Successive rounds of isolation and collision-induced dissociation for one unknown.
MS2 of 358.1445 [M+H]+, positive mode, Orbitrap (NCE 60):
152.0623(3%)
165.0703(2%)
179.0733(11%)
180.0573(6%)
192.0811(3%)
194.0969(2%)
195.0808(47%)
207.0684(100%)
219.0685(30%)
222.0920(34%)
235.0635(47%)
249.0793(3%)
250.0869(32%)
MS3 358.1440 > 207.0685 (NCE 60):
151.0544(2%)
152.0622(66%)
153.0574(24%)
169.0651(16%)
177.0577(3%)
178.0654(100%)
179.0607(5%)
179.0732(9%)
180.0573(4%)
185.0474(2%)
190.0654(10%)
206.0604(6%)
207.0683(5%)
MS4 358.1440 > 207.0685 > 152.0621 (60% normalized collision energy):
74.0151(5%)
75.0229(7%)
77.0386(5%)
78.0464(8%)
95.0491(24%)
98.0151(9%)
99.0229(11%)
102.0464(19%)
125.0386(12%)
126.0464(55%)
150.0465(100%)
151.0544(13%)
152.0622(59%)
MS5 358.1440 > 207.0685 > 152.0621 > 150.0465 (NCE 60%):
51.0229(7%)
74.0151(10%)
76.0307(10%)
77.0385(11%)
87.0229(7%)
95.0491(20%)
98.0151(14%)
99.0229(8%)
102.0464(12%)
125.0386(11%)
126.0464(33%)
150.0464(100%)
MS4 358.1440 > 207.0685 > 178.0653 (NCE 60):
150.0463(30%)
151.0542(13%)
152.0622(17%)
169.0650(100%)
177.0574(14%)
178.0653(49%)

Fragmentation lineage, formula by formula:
C23H20NO3+ -(C9H11O2)-> C14H9NO+ -(C2HNO)-> C12H8+ -(H2)-> C12H6+
C23H20NO3+ -(C9H11O2)-> C14H9NO+ -(CHO)-> C13H8N+
Which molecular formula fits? C23H19NO3. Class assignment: Benzene and substituted derivatives / Diphenylmethanes. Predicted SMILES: COc1ccc(C(=C2C(=O)Nc3ccccc32)c2ccc(OC)cc2)cc1.
